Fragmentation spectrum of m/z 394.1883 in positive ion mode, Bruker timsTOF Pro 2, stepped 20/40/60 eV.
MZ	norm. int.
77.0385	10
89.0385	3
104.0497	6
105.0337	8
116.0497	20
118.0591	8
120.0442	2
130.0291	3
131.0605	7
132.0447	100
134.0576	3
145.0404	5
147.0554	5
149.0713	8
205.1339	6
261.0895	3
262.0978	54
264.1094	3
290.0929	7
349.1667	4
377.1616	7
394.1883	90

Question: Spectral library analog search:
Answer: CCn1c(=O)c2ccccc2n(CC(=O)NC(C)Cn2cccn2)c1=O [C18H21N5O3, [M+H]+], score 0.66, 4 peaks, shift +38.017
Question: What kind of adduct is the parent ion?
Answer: [M+H]+
Question: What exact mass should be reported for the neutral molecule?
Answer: 393.1801
Question: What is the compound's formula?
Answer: C21H23N5O3
Question: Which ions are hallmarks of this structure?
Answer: 105.0337 = benzoyl, 77.0385 = phenyl
Question: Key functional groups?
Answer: amide; tertiary amine; aniline nitrogen; benzene ring; morpholine
Question: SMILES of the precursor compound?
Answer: NC(=O)c1ccccc1NCc1nc(-c2cccc(CN3CCOCC3)c2)no1
